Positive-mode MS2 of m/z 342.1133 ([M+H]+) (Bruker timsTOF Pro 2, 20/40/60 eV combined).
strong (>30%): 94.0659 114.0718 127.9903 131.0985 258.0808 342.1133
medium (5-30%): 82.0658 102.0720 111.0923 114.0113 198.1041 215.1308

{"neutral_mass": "341.1055", "precursor_ion": "C14H18ClFN5O2+", "fragments": "258.0808 C11H14ClFN3O+, 131.0985 C6H12FN2+, 127.9903 C5H3ClNO+, 114.0718 C6H9FN+, 102.0720 C5H9FN+", "formula": "C14H17ClFN5O2", "rdbe": "8", "groups": "amide; tertiary amine; pyrrolidine; aryl chloride", "smiles": "Cc1nc(CN2CC(F)CC2CNC(=O)c2cc(Cl)c[nH]2)no1"}
